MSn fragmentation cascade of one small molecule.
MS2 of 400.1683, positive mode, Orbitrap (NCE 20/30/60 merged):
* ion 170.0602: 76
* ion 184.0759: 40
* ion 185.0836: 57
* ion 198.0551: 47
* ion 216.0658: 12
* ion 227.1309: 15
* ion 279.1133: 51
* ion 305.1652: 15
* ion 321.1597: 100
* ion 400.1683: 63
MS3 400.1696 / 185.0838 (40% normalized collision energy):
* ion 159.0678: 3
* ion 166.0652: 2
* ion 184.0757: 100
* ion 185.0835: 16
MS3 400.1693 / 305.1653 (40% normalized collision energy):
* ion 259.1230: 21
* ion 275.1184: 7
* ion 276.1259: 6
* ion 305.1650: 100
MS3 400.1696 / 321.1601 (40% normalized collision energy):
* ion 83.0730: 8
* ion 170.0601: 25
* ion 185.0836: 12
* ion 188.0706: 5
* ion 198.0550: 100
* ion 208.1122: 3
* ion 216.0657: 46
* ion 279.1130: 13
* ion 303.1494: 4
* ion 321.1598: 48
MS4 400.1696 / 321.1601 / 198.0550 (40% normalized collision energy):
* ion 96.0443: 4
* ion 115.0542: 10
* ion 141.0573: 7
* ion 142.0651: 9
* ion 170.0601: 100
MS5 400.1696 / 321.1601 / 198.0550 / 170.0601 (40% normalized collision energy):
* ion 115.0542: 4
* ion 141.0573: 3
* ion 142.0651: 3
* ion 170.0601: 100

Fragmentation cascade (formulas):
C21H26N3O3S+, minus C9H15N2O2S gives C12H11NO+
C21H26N3O3S+, minus CH5NO2S gives C20H21N2O+
C21H26N3O3S+, minus CH5NOS gives C20H21N2O2+, minus C8H13N gives C12H8NO2+, minus CO gives C11H8NO+
Which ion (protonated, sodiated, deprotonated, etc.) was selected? [M+H]+. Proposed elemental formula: C21H25N3O3S. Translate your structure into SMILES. CN=S1(=O)CCCC2(CCCN2C(=O)c2cccc(Oc3ccccn3)c2)C1.
